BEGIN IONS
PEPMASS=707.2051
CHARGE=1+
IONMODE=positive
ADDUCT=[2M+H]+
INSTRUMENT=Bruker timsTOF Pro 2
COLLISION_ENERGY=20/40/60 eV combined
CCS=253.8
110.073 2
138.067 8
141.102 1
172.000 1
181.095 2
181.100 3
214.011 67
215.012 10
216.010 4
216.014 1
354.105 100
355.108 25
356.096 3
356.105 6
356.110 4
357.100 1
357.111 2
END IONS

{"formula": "C14H19N5O2S2", "rdbe": "8", "smiles": "n1nc(NC2CC2)sc1SCC(=O)Nc1cc(C(C)(C)C)no1"}
